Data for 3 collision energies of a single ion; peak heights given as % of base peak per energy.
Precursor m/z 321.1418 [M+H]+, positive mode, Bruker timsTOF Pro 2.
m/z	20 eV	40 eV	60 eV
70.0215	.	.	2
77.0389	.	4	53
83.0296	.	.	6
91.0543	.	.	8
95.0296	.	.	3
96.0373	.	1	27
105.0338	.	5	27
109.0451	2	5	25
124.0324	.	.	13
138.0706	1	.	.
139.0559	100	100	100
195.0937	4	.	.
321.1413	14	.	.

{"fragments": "139.0559 C8H8FO+, 124.0324 C7H5FO+, 109.0451 C7H6F+, 105.0338 C7H5O+, 96.0373 C6H5F+, 77.0389 C6H5+", "formula": "C17H18F2N2O2", "smiles": "COc1ccc(CN(C)C(=O)NCc2ccc(F)cc2)cc1F"}
